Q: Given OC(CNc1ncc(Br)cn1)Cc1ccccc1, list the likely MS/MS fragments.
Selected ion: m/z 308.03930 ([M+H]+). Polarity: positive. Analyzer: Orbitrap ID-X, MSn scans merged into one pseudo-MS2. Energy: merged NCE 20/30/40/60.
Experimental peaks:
mass & int \\
65.03845 & 223 \\
91.05403 & 992 \\
107.04766 & 259 \\
117.06973 & 448 \\
173.96610 & 803 \\
185.96604 & 1000 \\
290.02870 & 752 \\
308.03910 & 235 \\
